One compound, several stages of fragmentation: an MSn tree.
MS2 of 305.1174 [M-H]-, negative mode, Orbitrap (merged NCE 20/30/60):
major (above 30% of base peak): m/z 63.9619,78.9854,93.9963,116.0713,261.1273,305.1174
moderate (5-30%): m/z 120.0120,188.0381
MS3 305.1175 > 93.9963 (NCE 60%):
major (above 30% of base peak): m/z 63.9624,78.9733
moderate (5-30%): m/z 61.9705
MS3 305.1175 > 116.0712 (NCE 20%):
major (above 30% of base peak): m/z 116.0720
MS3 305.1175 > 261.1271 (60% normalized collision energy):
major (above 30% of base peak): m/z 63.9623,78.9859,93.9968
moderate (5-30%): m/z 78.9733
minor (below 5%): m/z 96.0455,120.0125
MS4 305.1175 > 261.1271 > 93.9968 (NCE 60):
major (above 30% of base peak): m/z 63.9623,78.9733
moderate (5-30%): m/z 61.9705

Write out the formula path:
C12H21N2O5S- -(C11H17NO3)-> CH4NO2S-
C12H21N2O5S- -(C7H11NO3S)-> C5H10NO2-
C12H21N2O5S- -(CO2)-> C11H21N2O3S- -(C10H17NO)-> CH4NO2S-
Best-fit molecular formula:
C12H22N2O5S
Structural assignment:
CCCN(CC(=O)O)C(=O)C1CCN(S(C)(=O)=O)CC1
